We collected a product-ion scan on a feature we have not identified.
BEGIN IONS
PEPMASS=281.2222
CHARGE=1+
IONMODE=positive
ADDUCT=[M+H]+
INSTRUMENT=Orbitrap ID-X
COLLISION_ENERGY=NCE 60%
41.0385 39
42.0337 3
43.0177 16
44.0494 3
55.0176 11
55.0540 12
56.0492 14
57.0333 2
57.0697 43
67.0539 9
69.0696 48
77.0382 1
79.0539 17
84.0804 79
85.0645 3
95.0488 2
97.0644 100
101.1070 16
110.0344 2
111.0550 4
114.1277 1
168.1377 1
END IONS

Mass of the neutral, [M+H]+ basis: 281.2222 - 1.0073 = 280.2149 Da
Got 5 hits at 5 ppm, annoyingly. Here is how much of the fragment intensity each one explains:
C16H28N2O2 -0.6 ppm, 100%
C11H29ClN6 +2.5 ppm, 15%
C9H28N8S -3.0 ppm, 61%
C9H25FN8O +5.0 ppm, 65%
C16H28N2O2 explains the most fragment signal, so it is taken as the formula (-0.6 ppm, 4 rings plus double bonds).
Observed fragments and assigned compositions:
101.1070 C5H13N2+, loss of C11H16O2
97.0644 C6H9O+, loss of C10H20N2O
84.0804 C5H10N+, loss of C11H19NO2; tetrahydropyridinium (piperidine type)
79.0539 C6H7+, loss of C10H22N2O2
69.0696 C5H9+, loss of C11H20N2O2
57.0697 C4H9+, loss of C12H20N2O2; butyl cation
56.0492 C3H6N+, loss of C13H23NO2
43.0177 C2H3O+, loss of C14H26N2O
41.0385 C3H5+, loss of C13H24N2O2
Conclusion: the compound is CC(C)CC(=O)N1CCC(NC(=O)C2CC2(C)C)CC1, formula C16H28N2O2.
Exact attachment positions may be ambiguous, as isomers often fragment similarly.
